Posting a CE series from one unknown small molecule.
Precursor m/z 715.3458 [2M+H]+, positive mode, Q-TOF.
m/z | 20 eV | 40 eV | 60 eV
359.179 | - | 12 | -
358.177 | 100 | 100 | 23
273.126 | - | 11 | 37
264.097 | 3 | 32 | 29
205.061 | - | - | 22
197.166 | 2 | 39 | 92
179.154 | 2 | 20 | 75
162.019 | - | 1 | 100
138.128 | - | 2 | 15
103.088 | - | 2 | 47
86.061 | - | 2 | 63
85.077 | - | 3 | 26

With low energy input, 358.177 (C19H24N3O4+) is the prominent product ion; with high energy input, 162.019 (C8H4NO3+) is.
Formula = C19H23N3O4
Smiles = CC(=O)N1CCN(C(=O)c2ccc3oc(=O)[nH]c3c2)CC12CCCCC2
